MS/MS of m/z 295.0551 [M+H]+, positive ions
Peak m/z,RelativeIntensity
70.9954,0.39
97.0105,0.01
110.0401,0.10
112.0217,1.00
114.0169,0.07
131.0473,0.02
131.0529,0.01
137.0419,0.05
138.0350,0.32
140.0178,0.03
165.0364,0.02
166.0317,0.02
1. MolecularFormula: C13H11FN2O3S
2. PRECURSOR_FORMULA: C13H12FN2O3S+
3. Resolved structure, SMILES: Cc1nc(CC(=O)Nc2ccc(C(=O)O)c(F)c2)cs1
4. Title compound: 2-fluoro-4-[2-(2-methyl-1,3-thiazol-4-yl)acetamido]benzoic acid
5. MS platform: Bruker timsTOF Pro 2
6. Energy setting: 40 eV
7. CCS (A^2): 170.1
